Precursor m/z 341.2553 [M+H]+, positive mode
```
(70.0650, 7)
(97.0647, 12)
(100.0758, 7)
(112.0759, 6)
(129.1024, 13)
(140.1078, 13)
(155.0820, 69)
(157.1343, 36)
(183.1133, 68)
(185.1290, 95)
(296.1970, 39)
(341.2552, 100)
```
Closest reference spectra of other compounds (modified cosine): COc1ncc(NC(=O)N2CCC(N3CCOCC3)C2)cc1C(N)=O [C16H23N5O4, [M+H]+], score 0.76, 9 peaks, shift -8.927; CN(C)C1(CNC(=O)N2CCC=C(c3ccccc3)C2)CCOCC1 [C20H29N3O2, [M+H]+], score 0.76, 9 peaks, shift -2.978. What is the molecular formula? C17H32N4O3. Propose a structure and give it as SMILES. C1CN(C2CCN(C(=O)NCC3(N(C)C)CCOCC3)C2)CCO1. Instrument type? Bruker timsTOF Pro 2. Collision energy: stepped 20/40/60 eV. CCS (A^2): 188.4.
